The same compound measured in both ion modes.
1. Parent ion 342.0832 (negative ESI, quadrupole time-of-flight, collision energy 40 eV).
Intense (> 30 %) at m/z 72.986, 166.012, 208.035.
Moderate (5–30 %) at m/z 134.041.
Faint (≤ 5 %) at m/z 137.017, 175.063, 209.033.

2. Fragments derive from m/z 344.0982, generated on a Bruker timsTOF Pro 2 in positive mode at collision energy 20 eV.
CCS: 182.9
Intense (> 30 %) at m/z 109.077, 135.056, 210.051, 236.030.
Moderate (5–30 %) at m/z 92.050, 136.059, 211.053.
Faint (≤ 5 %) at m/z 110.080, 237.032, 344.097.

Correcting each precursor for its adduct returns 343.0905 from 342.0832 as [M-H]-; 343.0909 from 344.0982 as [M+H]+.
FORMULA: C16H14FN5OS
FRAGMENTS: from the [M-H]- precursor, 208.035 C9H7FN3S-
SMILES: O=C(NCc1ccccn1)Nc1nnc(Cc2cccc(F)c2)s1
